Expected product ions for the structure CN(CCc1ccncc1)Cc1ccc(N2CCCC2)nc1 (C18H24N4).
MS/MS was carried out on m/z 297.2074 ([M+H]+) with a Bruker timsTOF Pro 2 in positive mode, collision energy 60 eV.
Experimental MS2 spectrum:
106.0655 64 C7H8N+
107.0598 14 C6H7N2+
119.0612 8 C7H7N2+
132.0809 7 C9H10N+
133.0763 77 C8H9N2+
134.0968 9 C9H12N+
160.1003 9 C10H12N2+
161.1074 100 C10H13N2+
